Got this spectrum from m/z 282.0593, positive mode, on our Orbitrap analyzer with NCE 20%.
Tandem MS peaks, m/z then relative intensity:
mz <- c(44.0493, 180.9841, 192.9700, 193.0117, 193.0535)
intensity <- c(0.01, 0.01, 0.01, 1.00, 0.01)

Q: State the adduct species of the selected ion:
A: [M+H]+
Q: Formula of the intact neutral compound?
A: C13H12FNO3S
Q: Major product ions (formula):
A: 193.0117 C10H6FOS+
Q: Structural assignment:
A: c1cc2sc(C(=O)NC(C)C(=O)O)c(C)c2cc1F
